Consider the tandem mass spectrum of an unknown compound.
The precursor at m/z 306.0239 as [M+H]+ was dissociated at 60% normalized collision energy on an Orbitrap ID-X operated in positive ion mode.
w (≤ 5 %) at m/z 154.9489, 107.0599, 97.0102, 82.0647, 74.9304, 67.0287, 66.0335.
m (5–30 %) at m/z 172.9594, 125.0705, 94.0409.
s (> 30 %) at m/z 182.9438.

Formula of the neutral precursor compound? C13H12BrN3O. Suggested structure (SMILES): Cc1cc(C)nc(NC(=O)c2ccccc2Br)n1.
